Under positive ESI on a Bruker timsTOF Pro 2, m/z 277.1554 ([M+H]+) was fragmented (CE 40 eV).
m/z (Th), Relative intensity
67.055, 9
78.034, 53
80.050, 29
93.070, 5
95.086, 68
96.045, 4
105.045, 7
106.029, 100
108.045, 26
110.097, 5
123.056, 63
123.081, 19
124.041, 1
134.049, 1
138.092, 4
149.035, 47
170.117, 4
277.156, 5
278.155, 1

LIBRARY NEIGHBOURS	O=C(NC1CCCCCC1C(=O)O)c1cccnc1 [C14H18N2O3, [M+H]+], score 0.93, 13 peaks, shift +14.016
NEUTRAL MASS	276.1474
FORMULA	C15H20N2O3
FRAGMENTS	123.056 C6H7N2O+, 106.029 C6H4NO+, 95.086 C7H11+
SMILES	COC(=O)C1CCCCCC1NC(=O)c1cccnc1
